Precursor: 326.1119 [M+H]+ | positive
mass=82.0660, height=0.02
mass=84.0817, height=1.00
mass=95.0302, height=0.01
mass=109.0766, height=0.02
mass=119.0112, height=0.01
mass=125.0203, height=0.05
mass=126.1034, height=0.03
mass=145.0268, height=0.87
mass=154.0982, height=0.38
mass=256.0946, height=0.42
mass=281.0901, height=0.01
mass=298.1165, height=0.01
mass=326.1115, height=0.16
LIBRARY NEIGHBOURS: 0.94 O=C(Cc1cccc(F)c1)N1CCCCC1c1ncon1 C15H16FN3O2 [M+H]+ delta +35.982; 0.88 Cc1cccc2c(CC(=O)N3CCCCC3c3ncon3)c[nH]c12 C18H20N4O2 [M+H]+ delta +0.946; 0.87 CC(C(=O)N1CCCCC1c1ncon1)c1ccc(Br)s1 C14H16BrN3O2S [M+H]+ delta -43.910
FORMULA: C15H14F3N3O2
PRECURSOR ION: C15H15F3N3O2+
FRAGMENTS: 256.0946 C13H13F3NO+; 145.0268 C7H4F3+; 125.0203 C7H3F2+; 84.0817 C5H10N+
DIAGNOSTIC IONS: 84.0817 = tetrahydropyridinium (piperidine type)
RDBE: 9
SMILES: c1(F)cc(F)c(F)cc1CC(=O)N1CCCCC1c1ncon1
INSTRUMENT: Bruker timsTOF Pro 2
COLLISION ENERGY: 20/40/60 eV combined
CCS: 167.3
